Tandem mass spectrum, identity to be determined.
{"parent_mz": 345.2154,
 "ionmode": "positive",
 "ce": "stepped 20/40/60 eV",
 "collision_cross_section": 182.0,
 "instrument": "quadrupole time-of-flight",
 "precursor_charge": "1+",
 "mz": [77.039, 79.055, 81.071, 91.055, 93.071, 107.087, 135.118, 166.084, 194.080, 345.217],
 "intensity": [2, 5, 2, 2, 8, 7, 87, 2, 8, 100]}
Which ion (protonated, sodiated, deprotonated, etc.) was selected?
[M+H]+
Exact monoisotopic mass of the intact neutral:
344.2075
What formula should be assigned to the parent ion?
C18H28F3N2O+
Give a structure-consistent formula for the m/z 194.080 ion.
C8H11F3NO+
Molecular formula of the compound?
C18H27F3N2O
From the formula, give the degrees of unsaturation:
5
Elucidated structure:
O=C(NC12CC3CC(CC(C3)C1)C2)C1CCN(CC(F)(F)F)CC1
